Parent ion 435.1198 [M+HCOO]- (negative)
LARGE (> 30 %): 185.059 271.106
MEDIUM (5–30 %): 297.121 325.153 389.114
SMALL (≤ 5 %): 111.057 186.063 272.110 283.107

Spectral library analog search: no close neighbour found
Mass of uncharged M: 390.1225
Chemical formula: C17H21F3N2O3S
Elemental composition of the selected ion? C18H22F3N2O5S-
Which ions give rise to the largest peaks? 389.114 C17H20F3N2O3S-; 325.153 C17H20F3N2O-; 271.106 C13H14F3N2O-; 185.059 C10H8F3-
So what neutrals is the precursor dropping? CH2O2 (formic acid from the adduct) to 389.114
What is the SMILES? O=C(NCCN1CCS(=O)(=O)CC1)C1(c2ccc(C(F)(F)F)cc2)CC1
Instrument: Bruker timsTOF Pro 2
Energy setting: 40 eV
Collision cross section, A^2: 192.4
